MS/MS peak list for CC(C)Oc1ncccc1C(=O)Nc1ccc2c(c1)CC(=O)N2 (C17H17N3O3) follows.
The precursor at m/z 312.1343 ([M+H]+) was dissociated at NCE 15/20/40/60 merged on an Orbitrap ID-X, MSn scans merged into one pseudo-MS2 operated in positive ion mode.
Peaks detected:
- strong (over 30%): 122.024 [C6H4NO2+] 140.034 224.082 [C13H10N3O+] 252.077 [C14H10N3O2+] 270.088 [C14H12N3O3+]
- medium (5 to 30%): 77.039 [C6H5+] 95.049 104.049 [C7H6N+] 112.039 164.071 [C9H10NO2+] 168.068 [C11H8N2+] 180.068 [C12H8N2+] 182.081 196.063 [C12H8N2O+] 197.071 [C12H9N2O+] 210.066 [C12H8N3O+] 312.135 [C17H18N3O3+]
- weak (up to 5%): 53.997 [C2NO+] 67.018 183.055 [C11H7N2O+]
